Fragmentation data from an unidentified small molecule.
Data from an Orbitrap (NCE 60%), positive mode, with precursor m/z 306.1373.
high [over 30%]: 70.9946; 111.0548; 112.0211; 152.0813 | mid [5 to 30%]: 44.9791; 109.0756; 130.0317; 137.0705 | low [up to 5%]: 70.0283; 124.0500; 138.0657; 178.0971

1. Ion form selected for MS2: [M+H]+
2. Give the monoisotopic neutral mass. 305.1310
3. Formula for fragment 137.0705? C7H9N2O+
4. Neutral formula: C14H19N5OS
5. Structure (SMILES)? c1(N2CCN(Cc3csc(C)n3)CC2)cc(OC)ncn1
